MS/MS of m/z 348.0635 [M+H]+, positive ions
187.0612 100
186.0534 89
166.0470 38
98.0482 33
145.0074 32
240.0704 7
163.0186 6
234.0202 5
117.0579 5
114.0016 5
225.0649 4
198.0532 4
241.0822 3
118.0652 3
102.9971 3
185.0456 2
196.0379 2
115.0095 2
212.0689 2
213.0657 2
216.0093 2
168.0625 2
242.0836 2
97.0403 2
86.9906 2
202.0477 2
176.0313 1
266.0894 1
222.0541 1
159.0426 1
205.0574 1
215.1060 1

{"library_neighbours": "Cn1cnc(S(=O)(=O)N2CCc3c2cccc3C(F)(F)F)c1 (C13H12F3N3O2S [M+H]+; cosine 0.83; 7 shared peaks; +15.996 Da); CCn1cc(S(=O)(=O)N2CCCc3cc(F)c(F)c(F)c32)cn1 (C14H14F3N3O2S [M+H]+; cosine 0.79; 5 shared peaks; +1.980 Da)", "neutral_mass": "347.0551", "candidate_formulas": "C13H12F3N3O3S (+3.1 ppm), C15H11ClFN5O2 (-6.6 ppm), C14H18ClNO5S (-9.2 ppm); 107 CHNOPSFCl formulas within 10 ppm", "formula": "C13H12F3N3O3S", "fragments": "234.0202 C9H7F3NOS+, 186.0534 C9H7F3N+, 98.0482 C4H6N2O+", "smiles": "Nc1noc(C)c1S(=O)(=O)N1CCc2c1cccc2C(F)(F)F", "name": "5-methyl-4-{[4-(trifluoromethyl)-2,3-dihydro-1H-indol-1-yl]sulfonyl}-1,2-oxazol-3-amine", "instrument": "Bruker timsTOF Pro 2", "collision_energy": "40 eV", "ccs": "169.5"}
